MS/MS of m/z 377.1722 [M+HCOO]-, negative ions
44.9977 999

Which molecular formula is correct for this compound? C18H24N2O4. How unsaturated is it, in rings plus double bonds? 8. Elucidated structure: NC(=O)CC1CN(C(=O)C2(OCc3ccccc3)CCOCC2)C1. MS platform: Orbitrap ID-X. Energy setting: 20% (normalized).
